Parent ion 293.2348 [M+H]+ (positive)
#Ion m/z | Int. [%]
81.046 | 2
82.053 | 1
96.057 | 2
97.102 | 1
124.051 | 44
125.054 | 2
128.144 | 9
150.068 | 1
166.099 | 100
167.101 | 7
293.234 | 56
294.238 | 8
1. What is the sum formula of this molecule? C16H28N4O
2. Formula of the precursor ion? C16H29N4O+
3. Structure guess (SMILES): CC(C)c1nn(C)cc1NC(=O)N(C)CC1CCCCC1
4. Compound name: 1-(cyclohexylmethyl)-1-methyl-3-[1-methyl-3-(propan-2-yl)-1H-pyrazol-4-yl]urea
5. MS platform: Bruker timsTOF Pro 2
6. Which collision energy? stepped 20/40/60 eV
7. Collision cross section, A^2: 180.7
